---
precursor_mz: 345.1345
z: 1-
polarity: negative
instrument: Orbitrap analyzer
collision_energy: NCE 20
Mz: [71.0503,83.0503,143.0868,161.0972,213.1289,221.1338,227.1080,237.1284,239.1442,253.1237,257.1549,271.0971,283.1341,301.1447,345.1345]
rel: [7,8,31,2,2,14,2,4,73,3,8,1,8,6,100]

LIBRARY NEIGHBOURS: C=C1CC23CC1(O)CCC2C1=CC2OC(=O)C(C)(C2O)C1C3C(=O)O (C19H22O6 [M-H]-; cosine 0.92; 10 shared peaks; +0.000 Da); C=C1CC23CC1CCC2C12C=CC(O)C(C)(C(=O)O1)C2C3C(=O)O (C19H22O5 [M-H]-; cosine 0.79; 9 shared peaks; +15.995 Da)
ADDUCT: [M-H]-
NEUTRAL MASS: 346.1416
FORMULA: C19H22O6
RDBE: 9
NP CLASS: Terpenoids / Diterpenoids
SMILES: C=C1CC23CC1(O)CCC2C12C=CC(O)C(C)(C(=O)O1)C2C3C(=O)O
NAME: Gibberellins
REPORTED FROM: Prunus persica, Prunus davidiana, Prunus cerasus and others
